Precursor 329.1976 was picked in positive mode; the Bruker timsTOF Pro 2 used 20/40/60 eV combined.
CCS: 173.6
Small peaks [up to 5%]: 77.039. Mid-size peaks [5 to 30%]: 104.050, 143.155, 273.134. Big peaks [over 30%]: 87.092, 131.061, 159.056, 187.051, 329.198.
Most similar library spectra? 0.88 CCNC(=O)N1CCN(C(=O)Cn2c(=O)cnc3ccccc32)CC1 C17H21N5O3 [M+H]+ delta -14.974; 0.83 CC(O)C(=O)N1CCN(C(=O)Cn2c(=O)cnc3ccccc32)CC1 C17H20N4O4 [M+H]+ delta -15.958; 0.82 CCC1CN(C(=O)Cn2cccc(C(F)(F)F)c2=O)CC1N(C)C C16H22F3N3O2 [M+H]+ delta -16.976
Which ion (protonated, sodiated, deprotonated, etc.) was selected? [M+H]+
Molecular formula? C18H24N4O2
Fragment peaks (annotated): 187.051 C10H7N2O2+; 131.061 C8H7N2+; 87.092 C4H11N2+
Enter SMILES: CC(C)(C)N1CCN(C(=O)Cn2c(=O)cnc3ccccc32)CC1
